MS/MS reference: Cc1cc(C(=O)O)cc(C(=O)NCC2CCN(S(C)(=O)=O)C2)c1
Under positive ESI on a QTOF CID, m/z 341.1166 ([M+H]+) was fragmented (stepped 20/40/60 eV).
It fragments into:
dominant (over 30%) at m/z 135.045; 163.040; 323.107.
intermediate (5 to 30%) at m/z 77.039; 79.054; 82.065; 107.050; 341.117.
CCS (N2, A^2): 180.4
